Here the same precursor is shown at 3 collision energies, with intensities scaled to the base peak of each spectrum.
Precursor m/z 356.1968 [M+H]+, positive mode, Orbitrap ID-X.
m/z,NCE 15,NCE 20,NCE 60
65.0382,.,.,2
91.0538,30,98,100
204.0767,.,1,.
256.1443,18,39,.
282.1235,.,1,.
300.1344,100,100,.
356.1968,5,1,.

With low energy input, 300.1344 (C16H18N3O3+) is the prominent product ion; with high energy input, 91.0538 (C7H7+) is.
Molecular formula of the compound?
C20H25N3O3
Top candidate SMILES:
CC(C)(C)n1nc(C2CCC(=O)C2)cc1NC(=O)OCc1ccccc1
